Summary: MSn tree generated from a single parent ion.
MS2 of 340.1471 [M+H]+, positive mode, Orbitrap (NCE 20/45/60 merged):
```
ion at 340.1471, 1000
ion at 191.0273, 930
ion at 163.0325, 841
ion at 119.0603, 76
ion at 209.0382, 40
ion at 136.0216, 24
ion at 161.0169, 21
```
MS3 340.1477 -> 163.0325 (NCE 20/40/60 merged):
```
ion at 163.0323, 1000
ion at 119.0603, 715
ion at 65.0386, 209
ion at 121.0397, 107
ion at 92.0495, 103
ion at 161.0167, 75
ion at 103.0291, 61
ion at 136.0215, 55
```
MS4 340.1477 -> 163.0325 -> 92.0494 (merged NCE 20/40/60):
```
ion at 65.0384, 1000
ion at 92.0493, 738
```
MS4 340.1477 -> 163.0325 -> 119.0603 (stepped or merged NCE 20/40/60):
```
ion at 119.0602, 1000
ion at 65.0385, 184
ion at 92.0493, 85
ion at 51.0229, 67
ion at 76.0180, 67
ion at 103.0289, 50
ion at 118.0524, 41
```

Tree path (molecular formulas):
C19H22N3OS+ -(C11H15NO)-> C8H7N2S+ -(C2HNS)-> C6H6N+
C19H22N3OS+ -(C11H15NO)-> C8H7N2S+ -(CS)-> C7H7N2+
Which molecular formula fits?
C19H21N3OS
Candidate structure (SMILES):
Cc1ccc2c(N)c(C(=O)Nc3ccc(C(C)(C)C)cc3)sc2n1
